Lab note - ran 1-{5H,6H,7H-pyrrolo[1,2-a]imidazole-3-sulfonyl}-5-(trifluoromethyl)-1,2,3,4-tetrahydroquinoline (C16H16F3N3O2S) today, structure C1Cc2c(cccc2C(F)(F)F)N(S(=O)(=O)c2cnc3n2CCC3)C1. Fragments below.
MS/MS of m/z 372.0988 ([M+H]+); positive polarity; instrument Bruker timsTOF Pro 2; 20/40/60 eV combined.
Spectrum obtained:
109.0766:17[C6H9N2+] 171.0236:11 180.0626:7 200.0690:74[C10H9F3N+] 201.0770:100 372.0994:48[C16H17F3N3O2S+]
